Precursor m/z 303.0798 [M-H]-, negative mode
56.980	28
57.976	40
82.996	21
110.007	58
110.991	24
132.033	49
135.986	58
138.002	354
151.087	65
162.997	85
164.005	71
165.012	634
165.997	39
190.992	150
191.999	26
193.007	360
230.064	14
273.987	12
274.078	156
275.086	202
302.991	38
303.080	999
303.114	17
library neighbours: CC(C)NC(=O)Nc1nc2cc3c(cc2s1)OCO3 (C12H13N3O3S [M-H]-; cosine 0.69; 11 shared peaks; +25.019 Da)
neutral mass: 304.0882
formula: C15H16N2O3S
fragments: 275.086 C14H15N2O2S-, 274.078 C14H14N2O2S-, 193.007 C8H5N2O2S-, 165.012 C7H5N2OS-, 138.002 C6H4NOS-
smiles: O=C(Nc1nc2cc3c(cc2s1)OCO3)C1CCCCC1
instrument: Orbitrap ID-X, MSn scans merged into one pseudo-MS2
collision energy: merged NCE 20/40/45/60
